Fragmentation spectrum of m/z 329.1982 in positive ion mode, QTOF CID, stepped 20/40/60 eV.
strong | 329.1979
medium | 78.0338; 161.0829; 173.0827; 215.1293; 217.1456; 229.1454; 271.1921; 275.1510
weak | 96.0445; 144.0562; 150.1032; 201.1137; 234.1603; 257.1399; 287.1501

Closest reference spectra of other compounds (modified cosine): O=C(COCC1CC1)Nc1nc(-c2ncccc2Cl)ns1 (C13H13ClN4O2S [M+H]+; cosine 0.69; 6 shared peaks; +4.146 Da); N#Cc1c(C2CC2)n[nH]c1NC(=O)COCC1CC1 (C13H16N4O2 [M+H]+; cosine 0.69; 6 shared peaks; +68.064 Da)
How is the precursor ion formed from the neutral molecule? [M+H]+
Formula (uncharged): C18H24N4O2
Functional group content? amide; pyridine; pyrazole
Candidate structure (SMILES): CC(C)(C)c1cc(NC(=O)COCC2CC2)n(-c2ccccn2)n1
